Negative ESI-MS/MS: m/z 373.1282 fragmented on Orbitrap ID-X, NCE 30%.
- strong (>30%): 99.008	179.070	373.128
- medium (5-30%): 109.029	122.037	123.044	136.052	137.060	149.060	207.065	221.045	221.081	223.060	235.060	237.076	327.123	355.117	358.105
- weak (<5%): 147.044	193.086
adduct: [M-H]-
precursor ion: C20H21O7-
fragments: 327.123 C19H19O5-; 179.070 C10H11O3-; 123.044 C7H7O2-; 109.029 C6H5O2-; 99.008 C4H3O3-
formula: C20H22O7
rdbe: 10
smiles: COc1cc(CC2COC(=O)C2(O)Cc2ccc(O)c(OC)c2)ccc1O
reported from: Wikstroemia indica, Trachelospermum axillare, Bupleurum salicifolium, Trachelospermum asiaticum and 14 more
